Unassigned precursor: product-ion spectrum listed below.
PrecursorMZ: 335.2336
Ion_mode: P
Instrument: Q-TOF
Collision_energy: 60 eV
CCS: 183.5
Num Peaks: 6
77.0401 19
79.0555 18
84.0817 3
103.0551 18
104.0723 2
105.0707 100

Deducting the [M+H]+ adduct from the precursor gives 335.2336 - 1.0073 = 334.2263 Da.
My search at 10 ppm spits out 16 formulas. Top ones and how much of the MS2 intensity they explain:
C19H30N2O3 +2.0 ppm, 100%
C17H27FN6 -5.4 ppm, 99%
C24H30O -10.0 ppm, 97%
m/z 104.0723 unexplained by C17H27FN6; explained by C19H30N2O3 as C4H10NO2+.
Assigned: C19H30N2O3; ppm error +2.0; rings + double bonds 6.
Formulas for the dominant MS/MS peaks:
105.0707 C8H9+, loss of C11H22N2O3
103.0551 C8H7+, loss of C11H24N2O3
84.0817 C5H10N+, loss of C14H21NO3
79.0555 C6H7+, loss of C13H24N2O3
77.0401 C6H5+, loss of C13H26N2O3; phenyl
Each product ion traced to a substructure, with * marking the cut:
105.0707 *Cc1cccc(C)c1
103.0551 *Cc1cccc(C)c1
79.0555 *c1cccc(*)c1
77.0401 *c1cccc(*)c1
It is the C19H30N2O3 compound drawn as Cc1cccc(CN2CC(COCC(=O)N(C)C)OC(C)(C)C2)c1.
